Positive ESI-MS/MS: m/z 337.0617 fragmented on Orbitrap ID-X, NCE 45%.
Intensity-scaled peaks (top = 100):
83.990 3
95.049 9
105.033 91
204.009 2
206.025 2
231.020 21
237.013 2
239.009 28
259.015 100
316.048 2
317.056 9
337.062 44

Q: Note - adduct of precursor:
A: [M+H]+
Q: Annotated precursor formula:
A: C16H12F3N2OS+
Q: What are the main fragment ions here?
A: 317.056 C16H11F2N2OS+; 259.015 C10H6F3N2OS+; 239.009 C10H5F2N2OS+; 231.020 C9H6F3N2S+; 105.033 C7H5O+
Q: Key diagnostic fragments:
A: 105.033 = benzoyl
Q: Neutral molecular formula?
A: C16H11F3N2OS
Q: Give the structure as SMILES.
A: Cc1cc(C(F)(F)F)nc2sc(C(=O)c3ccccc3)c(N)c12
